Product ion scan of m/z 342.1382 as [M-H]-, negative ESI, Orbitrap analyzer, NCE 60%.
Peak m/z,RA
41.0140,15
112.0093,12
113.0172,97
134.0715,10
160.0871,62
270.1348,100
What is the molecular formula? C17H21N5OS. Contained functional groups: amide; piperidine; thiazole. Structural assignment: n1nc2c(cc1N1CCCC(C(=O)Nc3nc(C)cs3)C1)CCC2. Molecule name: 1-{5H,6H,7H-cyclopenta[c]pyridazin-3-yl}-N-(4-methyl-1,3-thiazol-2-yl)piperidine-3-carboxamide.
